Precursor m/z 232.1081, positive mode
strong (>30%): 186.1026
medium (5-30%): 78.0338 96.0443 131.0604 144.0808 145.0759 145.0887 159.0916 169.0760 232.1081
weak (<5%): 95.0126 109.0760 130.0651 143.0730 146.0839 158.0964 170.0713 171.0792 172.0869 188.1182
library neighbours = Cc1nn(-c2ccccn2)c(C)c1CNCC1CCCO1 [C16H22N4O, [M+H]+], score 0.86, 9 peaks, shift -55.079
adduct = [M+H]+
neutral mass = 231.1008
formula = C12H13N3O2
fragments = 186.1026 C11H12N3+; 171.0792 C10H9N3+; 169.0760 C11H9N2+; 78.0338 C5H4N+
groups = carboxylic acid, pyridine, pyrazole
smiles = Cc1nn(-c2ccccn2)c(C)c1CC(=O)O
instrument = Orbitrap ID-X
collision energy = NCE 45%
